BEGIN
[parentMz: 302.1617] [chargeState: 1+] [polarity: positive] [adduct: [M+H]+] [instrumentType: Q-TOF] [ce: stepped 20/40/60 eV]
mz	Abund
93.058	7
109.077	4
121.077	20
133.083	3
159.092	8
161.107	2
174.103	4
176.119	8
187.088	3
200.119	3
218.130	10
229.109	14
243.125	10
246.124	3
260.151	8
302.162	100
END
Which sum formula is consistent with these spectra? C15H19N5O2. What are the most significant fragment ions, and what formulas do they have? 260.151 C13H18N5O+, 243.125 C13H15N4O+, 229.109 C12H13N4O+, 218.130 C12H16N3O+, 176.119 C10H14N3+, 159.092 C10H11N2+, 121.077 C7H9N2+, 93.058 C6H7N+. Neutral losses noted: C2H2O (ketene) to 260.151. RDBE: 9. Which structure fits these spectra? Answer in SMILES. CC(=O)NC1(c2nc(C)no2)CCN(c2ccnc(C)c2)C1.
